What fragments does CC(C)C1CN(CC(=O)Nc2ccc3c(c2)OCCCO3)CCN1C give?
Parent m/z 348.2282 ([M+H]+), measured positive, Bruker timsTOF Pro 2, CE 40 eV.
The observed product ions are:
"70.0659","5"
"72.0814","2"
"97.0768","5"
"98.0969","11"
"99.0925","4"
"100.1123","3"
"111.0915","2"
"112.1020","100"
"155.1552","48"
"166.0874","5"
"178.0867","21"
"192.1025","3"
"234.1495","5"
"249.1242","7"
"291.1709","7"
"348.2295","6"
Ion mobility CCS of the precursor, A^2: 189.1
